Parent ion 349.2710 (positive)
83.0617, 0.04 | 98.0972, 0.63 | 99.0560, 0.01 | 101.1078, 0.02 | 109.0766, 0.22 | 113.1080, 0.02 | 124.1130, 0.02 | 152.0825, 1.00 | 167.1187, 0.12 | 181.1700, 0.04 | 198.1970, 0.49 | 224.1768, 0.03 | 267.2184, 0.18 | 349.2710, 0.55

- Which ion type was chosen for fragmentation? [M+H]+
- Neutral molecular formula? C18H32N6O
- formula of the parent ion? C18H33N6O+
- Assign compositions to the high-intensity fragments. 267.2184 C14H27N4O+; 198.1970 C11H24N3+; 152.0825 C7H10N3O+; 109.0766 C6H9N2+; 98.0972 C6H12N+
- What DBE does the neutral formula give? 6
- Candidate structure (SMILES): Cc1cnn(CCNC(=O)N2CCC(CN3CCN(C)CC3)CC2)c1
- Instrument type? Bruker timsTOF Pro 2
- Energy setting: 20/40/60 eV combined
- CCS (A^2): 179.6
